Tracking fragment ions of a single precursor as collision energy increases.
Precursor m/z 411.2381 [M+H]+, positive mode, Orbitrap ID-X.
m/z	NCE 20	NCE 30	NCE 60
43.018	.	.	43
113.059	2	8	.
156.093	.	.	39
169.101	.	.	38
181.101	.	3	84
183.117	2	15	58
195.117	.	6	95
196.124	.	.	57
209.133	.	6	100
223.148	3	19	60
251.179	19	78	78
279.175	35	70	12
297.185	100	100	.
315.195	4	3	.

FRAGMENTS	297.185 C20H25O2+, 156.093 C12H12+, 43.018 C2H3O+
FORMULA	C22H34O7
CLASS	Prenol lipids
NP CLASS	Terpenoids > Diterpenoids
SMILES	CC(=O)OC1CC23CC(C)(O)C(CCC2C(C)(O)C2C4OC4C(C)(C)C12O)C3O
NAME	Rhodojaponin II
